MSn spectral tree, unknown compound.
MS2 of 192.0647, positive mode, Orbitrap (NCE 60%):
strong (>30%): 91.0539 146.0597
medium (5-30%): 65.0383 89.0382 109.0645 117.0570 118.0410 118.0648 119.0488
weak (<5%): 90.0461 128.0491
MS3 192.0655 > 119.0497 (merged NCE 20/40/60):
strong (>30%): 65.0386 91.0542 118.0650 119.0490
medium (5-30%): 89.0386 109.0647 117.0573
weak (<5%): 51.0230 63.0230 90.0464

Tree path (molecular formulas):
C10H10NO3+ -(C2H3NO2)-> C8H7O+
adduct	[M+H]+
formula	C10H9NO3
smiles	O=C(O)CN1Cc2ccccc2C1=O
